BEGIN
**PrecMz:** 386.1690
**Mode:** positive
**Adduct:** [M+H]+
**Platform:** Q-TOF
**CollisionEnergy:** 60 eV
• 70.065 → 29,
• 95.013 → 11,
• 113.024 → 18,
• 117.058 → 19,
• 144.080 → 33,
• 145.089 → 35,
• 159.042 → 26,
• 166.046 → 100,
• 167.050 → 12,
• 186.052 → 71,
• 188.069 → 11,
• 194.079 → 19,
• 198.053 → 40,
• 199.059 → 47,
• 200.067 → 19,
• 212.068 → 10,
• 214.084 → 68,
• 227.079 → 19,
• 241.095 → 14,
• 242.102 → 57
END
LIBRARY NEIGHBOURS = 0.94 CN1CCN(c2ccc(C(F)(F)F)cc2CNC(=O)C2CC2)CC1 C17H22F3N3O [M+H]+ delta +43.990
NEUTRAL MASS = 385.1613
FORMULA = C18H22F3N3O3
FRAGMENTS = 227.079 C11H10F3N2+, 214.084 C11H11F3N+, 200.067 C10H9F3N+, 198.053 C10H7F3N+, 186.052 C9H7F3N+, 166.046 C9H6F2N+, 159.042 C8H6F3+, 70.065 C4H8N+
NAME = 1-({[2-(4-methylpiperazin-1-yl)-5-(trifluoromethyl)phenyl]methyl}carbamoyl)cyclopropane-1-carboxylic acid
SMILES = CN1CCN(c2ccc(C(F)(F)F)cc2CNC(=O)C2(C(=O)O)CC2)CC1
